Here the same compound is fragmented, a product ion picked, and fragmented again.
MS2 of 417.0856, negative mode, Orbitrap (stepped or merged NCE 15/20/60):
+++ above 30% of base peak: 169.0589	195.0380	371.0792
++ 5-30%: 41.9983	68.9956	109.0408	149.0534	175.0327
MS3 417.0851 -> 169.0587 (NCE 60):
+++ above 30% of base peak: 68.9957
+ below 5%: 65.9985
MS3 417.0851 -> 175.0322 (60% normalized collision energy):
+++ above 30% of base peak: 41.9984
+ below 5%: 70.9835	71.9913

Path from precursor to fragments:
C16H16F3N4O4S- -(C10H11FN2O2S)-> C6H5F2N2O2-
Adduct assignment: [M+HCOO]-. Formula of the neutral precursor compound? C15H15F3N4O2S. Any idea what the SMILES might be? CC(NC(=O)Nc1csnc1-c1ccccc1)C(=O)NCC(F)(F)F.
